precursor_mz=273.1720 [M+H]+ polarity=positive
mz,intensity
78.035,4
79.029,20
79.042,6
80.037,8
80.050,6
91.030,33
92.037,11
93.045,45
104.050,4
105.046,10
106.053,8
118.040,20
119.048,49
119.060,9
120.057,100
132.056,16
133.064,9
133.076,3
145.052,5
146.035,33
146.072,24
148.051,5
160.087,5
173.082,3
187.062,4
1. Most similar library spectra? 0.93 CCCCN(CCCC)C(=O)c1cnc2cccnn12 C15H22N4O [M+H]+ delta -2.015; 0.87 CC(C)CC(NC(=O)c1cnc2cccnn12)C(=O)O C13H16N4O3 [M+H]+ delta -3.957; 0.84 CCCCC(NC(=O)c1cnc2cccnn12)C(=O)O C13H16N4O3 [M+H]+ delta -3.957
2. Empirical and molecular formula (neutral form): C15H20N4O
3. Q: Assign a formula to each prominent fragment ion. 148.051 C7H6N3O+; 146.035 C7H4N3O+; 145.052 C7H5N4+; 120.057 C6H6N3+; 119.048 C8H7O+; 118.040 C6H4N3+; 80.050 C5H6N+; 79.042 C5H5N+
4. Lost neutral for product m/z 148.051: C8H15N
5. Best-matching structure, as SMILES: CC(C)CCN(C(=O)c1cnc2cccnn12)C1CC1
6. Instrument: Bruker timsTOF Pro 2
7. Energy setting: 60 eV
8. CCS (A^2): 168.1
